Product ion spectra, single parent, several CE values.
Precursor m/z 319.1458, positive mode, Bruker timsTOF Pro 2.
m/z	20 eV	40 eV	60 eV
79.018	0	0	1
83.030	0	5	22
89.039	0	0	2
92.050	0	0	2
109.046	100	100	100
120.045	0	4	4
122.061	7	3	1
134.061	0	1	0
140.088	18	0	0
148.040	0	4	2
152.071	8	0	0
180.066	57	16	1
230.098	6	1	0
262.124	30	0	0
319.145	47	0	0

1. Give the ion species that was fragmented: [M+H]+
2. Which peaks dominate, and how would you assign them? 180.066 C9H10NO3+; 140.088 C8H11FN+; 109.046 C7H6F+
3. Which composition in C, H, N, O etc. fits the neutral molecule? C17H19FN2O3
4. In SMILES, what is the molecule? COC(=O)c1c(C)[nH]c(C(=O)N(C)Cc2ccc(F)cc2)c1C
